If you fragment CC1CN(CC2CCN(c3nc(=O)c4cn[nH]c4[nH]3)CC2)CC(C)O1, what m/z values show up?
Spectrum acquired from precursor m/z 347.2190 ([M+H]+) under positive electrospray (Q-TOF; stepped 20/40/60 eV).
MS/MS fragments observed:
strong (>30%): 232.1198 [C11H14N5O+] 347.2197 [C17H27N6O2+] 135.0306 [C5H3N4O+]
medium (5-30%): 164.0570 [C6H6N5O+] 98.0967 [C6H12N+] 178.0725 [C7H8N5O+]
weak (<5%): 204.0881 [C9H10N5O+] 128.1075 [C7H14NO+] 122.0352
